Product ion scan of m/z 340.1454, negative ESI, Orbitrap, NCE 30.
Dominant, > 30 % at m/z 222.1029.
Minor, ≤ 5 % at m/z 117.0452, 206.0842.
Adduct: [M-H]-
Precursor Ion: C22H18N3O-
Fragments: 222.1029 C14H12N3-
Formula: C22H19N3O
Smiles: O=C(Cc1ccccc1)NC(c1ccccc1)c1nc2ccccc2[nH]1
